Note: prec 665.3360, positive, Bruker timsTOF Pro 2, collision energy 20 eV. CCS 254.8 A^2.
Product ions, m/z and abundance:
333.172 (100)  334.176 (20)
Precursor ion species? [2M+H]+. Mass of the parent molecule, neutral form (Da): 332.1637. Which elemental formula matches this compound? C20H20N4O.
